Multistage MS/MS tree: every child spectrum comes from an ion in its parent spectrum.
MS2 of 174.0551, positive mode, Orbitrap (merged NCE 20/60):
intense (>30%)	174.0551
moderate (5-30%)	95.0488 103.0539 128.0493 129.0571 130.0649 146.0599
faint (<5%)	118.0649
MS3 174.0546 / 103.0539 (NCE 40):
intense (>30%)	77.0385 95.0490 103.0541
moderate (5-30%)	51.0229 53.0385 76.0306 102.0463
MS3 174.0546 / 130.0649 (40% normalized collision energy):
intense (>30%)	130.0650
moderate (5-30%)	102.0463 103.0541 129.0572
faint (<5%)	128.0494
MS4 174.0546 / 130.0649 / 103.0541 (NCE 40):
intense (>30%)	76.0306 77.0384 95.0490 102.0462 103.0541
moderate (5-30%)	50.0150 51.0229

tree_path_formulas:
C10H8NO2+, minus CO2 gives C9H8N+, minus CHN gives C8H7+
Question: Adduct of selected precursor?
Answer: [M+H]+
Question: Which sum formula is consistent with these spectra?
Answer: C10H7NO2
Question: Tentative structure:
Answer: O=C(O)c1ccc2cnccc2c1
Question: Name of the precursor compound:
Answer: Isoquinoline-6-carboxylic acid
